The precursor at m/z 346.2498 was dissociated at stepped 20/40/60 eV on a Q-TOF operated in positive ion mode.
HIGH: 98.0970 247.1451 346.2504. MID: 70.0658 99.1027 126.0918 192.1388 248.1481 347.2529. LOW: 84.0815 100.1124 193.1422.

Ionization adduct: [M+H]+
Calculate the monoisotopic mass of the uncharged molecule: 345.2416
Annotated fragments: 247.1451 C14H19N2O2+, 192.1388 C12H18NO+, 126.0918 C7H12NO+, 98.0970 C6H12N+, 70.0658 C4H8N+
Chemical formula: C20H31N3O2
Annotated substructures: tertiary amine, urea, benzene ring, piperidine
Which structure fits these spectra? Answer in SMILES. CC1CCCCN1C(=O)NCc1ccc(OC2CCN(C)CC2)cc1
